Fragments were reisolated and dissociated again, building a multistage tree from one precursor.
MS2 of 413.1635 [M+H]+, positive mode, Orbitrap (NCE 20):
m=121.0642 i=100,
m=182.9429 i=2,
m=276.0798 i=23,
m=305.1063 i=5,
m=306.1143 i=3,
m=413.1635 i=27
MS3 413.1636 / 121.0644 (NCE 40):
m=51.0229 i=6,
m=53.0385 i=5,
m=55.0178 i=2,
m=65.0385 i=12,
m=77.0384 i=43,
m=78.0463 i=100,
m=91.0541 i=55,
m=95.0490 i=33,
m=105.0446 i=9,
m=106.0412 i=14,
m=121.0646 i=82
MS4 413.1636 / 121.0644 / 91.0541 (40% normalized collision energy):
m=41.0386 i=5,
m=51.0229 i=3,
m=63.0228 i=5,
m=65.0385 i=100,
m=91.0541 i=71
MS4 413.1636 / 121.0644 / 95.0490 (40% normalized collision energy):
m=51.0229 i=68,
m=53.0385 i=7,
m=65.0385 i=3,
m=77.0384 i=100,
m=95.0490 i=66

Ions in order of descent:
C21H25N4O3S+, minus C13H16N4O2S gives C8H9O+, minus CH2O gives C7H7+
C21H25N4O3S+, minus C13H16N4O2S gives C8H9O+, minus C2H2 gives C6H7O+
FORMULA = C21H24N4O3S
NAME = N-(4-methoxybenzyl)-2-({4-methyl-5-[(2-methylphenoxy)methyl]-4H-1,2,4-triazol-3-yl}sulfanyl)acetamide
SMILES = c1cc(CNC(=O)CSc2nnc(COc3ccccc3C)n2C)ccc1OC
